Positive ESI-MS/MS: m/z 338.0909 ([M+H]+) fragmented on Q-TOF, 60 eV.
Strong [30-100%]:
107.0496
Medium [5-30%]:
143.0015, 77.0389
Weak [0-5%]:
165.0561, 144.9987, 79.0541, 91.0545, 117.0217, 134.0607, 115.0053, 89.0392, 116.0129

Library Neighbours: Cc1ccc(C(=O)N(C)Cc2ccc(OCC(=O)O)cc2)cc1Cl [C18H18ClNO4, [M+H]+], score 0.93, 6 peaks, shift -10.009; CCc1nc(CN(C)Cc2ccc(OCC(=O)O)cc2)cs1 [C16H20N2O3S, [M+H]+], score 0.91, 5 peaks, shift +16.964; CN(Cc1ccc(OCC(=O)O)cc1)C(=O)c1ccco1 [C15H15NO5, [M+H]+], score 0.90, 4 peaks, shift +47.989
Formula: C15H16ClN3O4
Fragments: 165.0561 C9H9O3+, 143.0015 C5H4ClN2O+, 107.0496 C7H7O+, 79.0541 C6H7+, 77.0389 C6H5+
Diagnostic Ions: 107.0496 = hydroxybenzyl; 91.0545 = benzyl/tropylium; 77.0389 = phenyl
Smiles: CN(Cc1ccc(OCC(=O)O)cc1)C(=O)c1c(Cl)cnn1C
